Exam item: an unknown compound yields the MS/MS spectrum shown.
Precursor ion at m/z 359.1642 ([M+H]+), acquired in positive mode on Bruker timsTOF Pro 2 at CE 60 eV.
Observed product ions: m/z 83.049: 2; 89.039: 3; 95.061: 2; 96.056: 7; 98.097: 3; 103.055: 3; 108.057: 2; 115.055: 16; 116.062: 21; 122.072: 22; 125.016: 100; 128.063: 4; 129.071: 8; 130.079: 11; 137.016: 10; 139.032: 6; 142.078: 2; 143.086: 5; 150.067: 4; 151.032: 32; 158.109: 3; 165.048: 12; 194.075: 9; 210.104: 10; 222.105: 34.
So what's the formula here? C19H23ClN4O. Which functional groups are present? amide, benzene ring, piperidine, aryl chloride. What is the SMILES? CC1(c2ccc(Cl)cc2)CCN(C(=O)C2CCc3nncn3C2)CC1.
